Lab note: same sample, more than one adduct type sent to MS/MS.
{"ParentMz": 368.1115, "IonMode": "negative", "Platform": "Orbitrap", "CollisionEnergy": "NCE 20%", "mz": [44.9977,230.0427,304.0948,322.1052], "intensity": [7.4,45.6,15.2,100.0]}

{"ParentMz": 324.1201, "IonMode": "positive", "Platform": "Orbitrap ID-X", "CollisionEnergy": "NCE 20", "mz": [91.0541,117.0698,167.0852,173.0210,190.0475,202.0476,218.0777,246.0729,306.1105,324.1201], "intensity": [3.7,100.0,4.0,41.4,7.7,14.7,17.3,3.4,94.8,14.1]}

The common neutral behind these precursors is 323.1133 from 368.1115 as [M+HCOO]-, 323.1128 from 324.1201 as [M+H]+.
- Formula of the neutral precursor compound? C17H16F3NO2
- Peak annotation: from the [M+H]+ precursor, 306.1105 C17H15F3NO+, 202.0476 C9H7F3NO+, 190.0475 C8H7F3NO+, 173.0210 C8H4F3O+, 117.0698 C9H9+
- What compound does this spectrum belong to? N-(2-hydroxy-3-phenylpropyl)-3-(trifluoromethyl)benzamide
- Structure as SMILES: O=C(NCC(O)Cc1ccccc1)c1cccc(C(F)(F)F)c1
